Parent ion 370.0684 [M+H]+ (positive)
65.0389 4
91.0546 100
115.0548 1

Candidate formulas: C15H11ClF3N5O (+1.9 ppm), C20H13F2NO2S (-6.5 ppm), C18H12FN3O3S (+7.5 ppm); 148 CHNOPSFCl formulas within 10 ppm. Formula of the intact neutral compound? C15H11ClF3N5O. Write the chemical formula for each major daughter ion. 91.0546 C7H7+. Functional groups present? benzene ring; pyridine; trifluoromethyl; aryl chloride. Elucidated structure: O=c1c(Cl)cc(C(F)(F)F)cn1Cc1nnnn1Cc1ccccc1. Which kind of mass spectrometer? Bruker timsTOF Pro 2. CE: 60 eV. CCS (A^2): 171.8.
